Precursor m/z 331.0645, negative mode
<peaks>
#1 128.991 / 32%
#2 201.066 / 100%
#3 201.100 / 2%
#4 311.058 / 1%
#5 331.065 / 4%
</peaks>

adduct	[M-H]-
formula	C17H14ClFN2O2
fragments	201.066 C11H9N2O2-; 128.991 C6H3ClF-
smiles	CCN1C(=O)Cc2cc(NC(=O)c3c(F)cccc3Cl)ccc21
instrument	Orbitrap ID-X
collision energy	NCE 20
